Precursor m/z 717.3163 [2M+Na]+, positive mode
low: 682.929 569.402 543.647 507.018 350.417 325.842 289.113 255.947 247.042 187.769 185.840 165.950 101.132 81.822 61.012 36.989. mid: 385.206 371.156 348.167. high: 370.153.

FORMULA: C21H21N3O2
PRECURSOR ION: C42H42N6NaO4+
FRAGMENTS: 370.153 C21H21N3NaO2+
RDBE: 13
SMILES: Cc1ccc(CN2CC(c3nc(-c4ccc(C)cc4)no3)CC2=O)cc1
INSTRUMENT: Bruker timsTOF Pro 2
COLLISION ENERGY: 20/40/60 eV combined
CCS: 291.7
